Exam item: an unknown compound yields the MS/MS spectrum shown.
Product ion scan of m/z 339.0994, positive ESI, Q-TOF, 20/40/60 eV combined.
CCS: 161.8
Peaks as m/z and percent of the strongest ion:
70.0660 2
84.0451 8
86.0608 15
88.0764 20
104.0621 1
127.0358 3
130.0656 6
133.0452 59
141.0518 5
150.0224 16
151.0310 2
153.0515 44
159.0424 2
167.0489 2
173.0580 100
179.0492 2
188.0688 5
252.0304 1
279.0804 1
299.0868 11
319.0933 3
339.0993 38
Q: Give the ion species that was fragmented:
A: [M+H]+
Q: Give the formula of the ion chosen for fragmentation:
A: C13H18F3N2O3S+
Q: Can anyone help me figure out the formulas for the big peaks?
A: 299.0868 C13H16FN2O3S+; 173.0580 C9H8F3+; 153.0515 C9H7F2+; 150.0224 C4H8NO3S+; 133.0452 C9H6F+; 88.0764 C4H10NO+; 86.0608 C4H8NO+; 84.0451 C4H6NO+
Q: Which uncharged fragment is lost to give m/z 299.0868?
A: F2H2
Q: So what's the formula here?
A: C13H17F3N2O3S
Q: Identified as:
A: N-{2-[4-(trifluoromethyl)phenyl]ethyl}morpholine-4-sulfonamide
Q: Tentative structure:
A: O=S(=O)(NCCc1ccc(C(F)(F)F)cc1)N1CCOCC1
